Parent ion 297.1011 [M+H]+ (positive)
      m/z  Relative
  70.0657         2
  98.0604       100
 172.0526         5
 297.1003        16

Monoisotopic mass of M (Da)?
296.0928
Give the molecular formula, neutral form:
C14H17ClN2O3
Best-matching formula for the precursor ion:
C14H18ClN2O3+
Assign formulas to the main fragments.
172.0526 C8H11ClNO+, 98.0604 C5H8NO+
What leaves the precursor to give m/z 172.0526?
C6H7NO2
Structure, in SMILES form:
C1CC(=O)NC(C(=O)Nc2ccc(OCC)c(Cl)c2)C1
Instrument:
Bruker timsTOF Pro 2
CE:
20 eV
CCS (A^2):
178.0
